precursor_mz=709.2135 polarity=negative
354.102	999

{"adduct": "[2M-H]-", "formula": "C16H21NO6S", "fragments": "354.102 C16H20NO6S-", "rdbe": "7", "instrument": "Bruker timsTOF Pro 2", "collision_energy": "20 eV", "ccs": "249.0"}
